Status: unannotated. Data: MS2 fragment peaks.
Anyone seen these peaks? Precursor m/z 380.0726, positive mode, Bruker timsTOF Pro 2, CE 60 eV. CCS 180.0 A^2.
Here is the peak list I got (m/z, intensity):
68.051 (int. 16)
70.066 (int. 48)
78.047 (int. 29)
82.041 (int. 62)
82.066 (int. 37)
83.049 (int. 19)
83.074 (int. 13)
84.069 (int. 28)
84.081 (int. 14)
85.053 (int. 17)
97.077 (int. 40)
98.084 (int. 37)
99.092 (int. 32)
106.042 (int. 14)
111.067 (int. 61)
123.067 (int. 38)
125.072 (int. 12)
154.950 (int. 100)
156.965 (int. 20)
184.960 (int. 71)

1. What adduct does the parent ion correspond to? [M+H]+
2. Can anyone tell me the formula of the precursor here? C15H19BrN5O2+
3. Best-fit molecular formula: C15H18BrN5O2
4. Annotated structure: C1CN(C(=O)COc2ccc(Br)cc2)CCN1Cc1nc[nH]n1
